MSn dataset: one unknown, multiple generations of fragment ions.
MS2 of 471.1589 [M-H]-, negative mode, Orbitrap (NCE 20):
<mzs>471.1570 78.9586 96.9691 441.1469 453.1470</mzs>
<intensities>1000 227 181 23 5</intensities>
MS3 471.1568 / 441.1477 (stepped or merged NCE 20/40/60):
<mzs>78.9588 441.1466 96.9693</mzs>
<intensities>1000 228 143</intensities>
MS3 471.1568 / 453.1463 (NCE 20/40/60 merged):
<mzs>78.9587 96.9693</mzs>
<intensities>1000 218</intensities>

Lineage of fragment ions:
C22H29FO8P-, minus CH2O gives C21H27FO7P-
C22H29FO8P-, minus H2O gives C22H27FO7P-
{"formula": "C22H30FO8P", "class": "Steroids and steroid derivatives / Pregnane steroids", "smiles": "CC1CC2C3CCC4=CC(=O)C=CC4(C)C3(F)C(O)CC2(C)C1(O)C(=O)COP(=O)(O)O"}
